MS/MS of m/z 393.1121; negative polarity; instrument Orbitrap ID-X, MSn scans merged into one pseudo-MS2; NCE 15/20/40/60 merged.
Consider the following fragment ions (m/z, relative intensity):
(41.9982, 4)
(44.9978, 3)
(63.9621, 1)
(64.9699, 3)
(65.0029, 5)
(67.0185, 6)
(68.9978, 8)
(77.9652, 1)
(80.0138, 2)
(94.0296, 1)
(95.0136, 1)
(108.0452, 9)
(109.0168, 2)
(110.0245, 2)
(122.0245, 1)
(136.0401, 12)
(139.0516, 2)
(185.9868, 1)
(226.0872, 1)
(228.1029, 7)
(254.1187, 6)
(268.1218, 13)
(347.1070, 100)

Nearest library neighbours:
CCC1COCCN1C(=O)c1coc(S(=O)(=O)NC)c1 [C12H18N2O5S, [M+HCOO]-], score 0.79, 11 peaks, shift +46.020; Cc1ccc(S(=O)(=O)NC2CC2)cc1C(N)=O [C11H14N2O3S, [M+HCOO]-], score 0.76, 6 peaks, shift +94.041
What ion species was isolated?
[M+HCOO]-
Which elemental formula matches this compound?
C17H20N2O4S
Peak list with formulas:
347.1070 C17H19N2O4S-; 254.1187 C16H16NO2-; 228.1029 C14H14NO2-; 136.0401 C7H6NO2-; 108.0452 C6H6NO-; 67.0185 C4H3O-; 65.0029 C4HO-; 41.9982 CNO-
Substructure-indicative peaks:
41.9982 = cyanate
Any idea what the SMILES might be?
CNS(=O)(=O)c1cc(C(=O)N2CCC(c3ccccc3C)C2)co1
What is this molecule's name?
N-methyl-4-[3-(2-methylphenyl)pyrrolidine-1-carbonyl]furan-2-sulfonamide
